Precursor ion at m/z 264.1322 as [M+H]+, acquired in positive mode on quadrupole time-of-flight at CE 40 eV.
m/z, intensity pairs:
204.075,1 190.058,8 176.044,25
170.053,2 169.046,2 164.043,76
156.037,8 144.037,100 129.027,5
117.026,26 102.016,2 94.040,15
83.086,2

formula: C11H16F3N3O
groups: alcohol, aniline nitrogen, pyrimidine, trifluoromethyl
name: 4-methyl-2-{[4-(trifluoromethyl)pyrimidin-2-yl]amino}pentan-1-ol
smiles: CC(C)CC(CO)Nc1nccc(C(F)(F)F)n1
